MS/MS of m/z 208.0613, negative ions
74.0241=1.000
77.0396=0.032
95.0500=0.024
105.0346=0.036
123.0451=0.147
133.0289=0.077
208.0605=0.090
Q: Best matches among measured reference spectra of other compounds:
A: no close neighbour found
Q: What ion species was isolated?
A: [M-H]-
Q: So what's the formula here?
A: C10H11NO4
Q: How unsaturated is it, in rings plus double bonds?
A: 6
Q: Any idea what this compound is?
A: 4-Hydroxyphenylacetylglycine
Q: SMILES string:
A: O=C(O)CNC(=O)Cc1ccc(O)cc1
Q: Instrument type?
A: Orbitrap ID-X, MSn scans merged into one pseudo-MS2
Q: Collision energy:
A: merged NCE 20/30/40/60
